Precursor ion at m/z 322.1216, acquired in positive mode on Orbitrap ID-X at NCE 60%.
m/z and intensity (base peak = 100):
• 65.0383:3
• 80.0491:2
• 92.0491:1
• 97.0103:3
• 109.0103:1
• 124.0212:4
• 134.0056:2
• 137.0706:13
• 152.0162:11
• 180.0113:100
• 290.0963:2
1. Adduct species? [M+H]+
2. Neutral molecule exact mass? 321.1147
3. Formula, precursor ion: C15H20N3O3S+
4. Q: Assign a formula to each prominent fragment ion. 180.0113 C8H6NO2S+; 152.0162 C7H6NOS+; 137.0706 C7H9N2O+; 124.0212 C6H6NS+
5. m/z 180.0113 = C8H6NO2S+
6. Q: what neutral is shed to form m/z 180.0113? C7H14N2O
7. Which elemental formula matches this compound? C15H19N3O3S
8. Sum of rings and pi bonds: 8
9. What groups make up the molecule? ester, amide, methoxy, thiophene, pyrazole
10. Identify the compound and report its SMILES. COC(=O)c1c(NC(=O)c2c(C)nn(C)c2C)sc(C)c1C
